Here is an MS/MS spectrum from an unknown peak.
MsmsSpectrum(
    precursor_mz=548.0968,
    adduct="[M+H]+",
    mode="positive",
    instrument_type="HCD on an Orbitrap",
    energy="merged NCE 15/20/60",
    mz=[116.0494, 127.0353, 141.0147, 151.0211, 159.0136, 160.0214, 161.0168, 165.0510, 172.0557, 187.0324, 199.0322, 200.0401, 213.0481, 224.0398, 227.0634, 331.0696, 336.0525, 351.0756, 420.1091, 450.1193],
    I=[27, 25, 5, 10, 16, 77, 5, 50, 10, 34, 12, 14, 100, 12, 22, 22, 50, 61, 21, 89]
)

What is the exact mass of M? 547.0891
Precursor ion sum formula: C23H21F2N5O5PS+
Key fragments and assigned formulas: 450.1193 C23H18F2N5OS+, 420.1091 C22H16F2N5S+, 213.0481 C12H9N2S+, 199.0322 C11H7N2S+, 187.0324 C10H7N2S+, 160.0214 C9H6NS+
Which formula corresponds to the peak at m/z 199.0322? C11H7N2S+
Neutral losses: H3O4P (phosphoric acid) to 450.1193
Neutral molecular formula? C23H20F2N5O5PS
Sum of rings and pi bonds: 16
Class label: Benzene and substituted derivatives / Phenylpropanes
Functional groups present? nitrile; phosphate; benzene ring; thiazole; aryl fluoride
Elucidated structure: CC(c1nc(-c2ccc(C#N)cc2)cs1)C(Cn1cncn1)(OCOP(=O)(O)O)c1ccc(F)cc1F
What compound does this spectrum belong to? Fosravuconazole
